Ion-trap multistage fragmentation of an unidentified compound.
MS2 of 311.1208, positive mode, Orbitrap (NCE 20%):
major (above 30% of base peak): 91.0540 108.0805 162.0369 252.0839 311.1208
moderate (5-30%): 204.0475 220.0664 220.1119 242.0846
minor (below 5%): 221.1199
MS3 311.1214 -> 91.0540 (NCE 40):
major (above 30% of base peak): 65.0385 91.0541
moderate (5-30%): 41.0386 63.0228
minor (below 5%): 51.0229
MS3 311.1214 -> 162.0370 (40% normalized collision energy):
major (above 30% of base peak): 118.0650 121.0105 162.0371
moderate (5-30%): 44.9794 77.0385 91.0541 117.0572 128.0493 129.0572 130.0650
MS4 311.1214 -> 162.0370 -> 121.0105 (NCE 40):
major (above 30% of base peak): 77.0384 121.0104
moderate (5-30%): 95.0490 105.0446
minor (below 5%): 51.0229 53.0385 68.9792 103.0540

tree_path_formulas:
C18H19N2OS+ -(C11H12N2OS)-> C7H7+
C18H19N2OS+ -(C9H11NO)-> C9H8NS+ -(C2H3N)-> C7H5S+
Adduct: [M+H]+
Formula: C18H18N2OS
Smiles: Cn1cc(SCC(=O)NCc2ccccc2)c2ccccc21
